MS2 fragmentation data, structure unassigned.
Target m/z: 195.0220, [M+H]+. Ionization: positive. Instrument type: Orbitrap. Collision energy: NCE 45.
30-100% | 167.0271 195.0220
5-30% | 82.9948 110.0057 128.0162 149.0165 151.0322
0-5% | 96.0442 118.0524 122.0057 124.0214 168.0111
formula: C8H6N2O2S
groups: carboxylic acid, pyridine
smiles: Cc1nsc2ncc(C(=O)O)cc12
name: 3-methyl-[1,2]thiazolo[5,4-b]pyridine-5-carboxylic acid
